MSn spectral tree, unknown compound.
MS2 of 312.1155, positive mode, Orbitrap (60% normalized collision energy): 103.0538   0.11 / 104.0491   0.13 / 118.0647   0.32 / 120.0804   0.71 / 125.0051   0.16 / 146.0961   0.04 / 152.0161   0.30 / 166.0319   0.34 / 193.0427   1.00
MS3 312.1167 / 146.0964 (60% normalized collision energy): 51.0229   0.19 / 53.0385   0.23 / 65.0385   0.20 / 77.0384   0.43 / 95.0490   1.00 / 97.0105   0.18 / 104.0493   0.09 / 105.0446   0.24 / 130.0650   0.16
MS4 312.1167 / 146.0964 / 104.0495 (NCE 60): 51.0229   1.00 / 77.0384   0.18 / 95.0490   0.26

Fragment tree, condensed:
C17H18N3OS+, minus C7H6N2OS gives C10H12N+, minus C3H6 gives C7H6N+
adduct: [M+H]+
formula: C17H17N3OS
smiles: c12cc(O)ccc1nc(N1CCN(c3ccccc3)CC1)s2
name: 2-(4-phenylpiperazin-1-yl)benzo[d]thiazol-6-ol
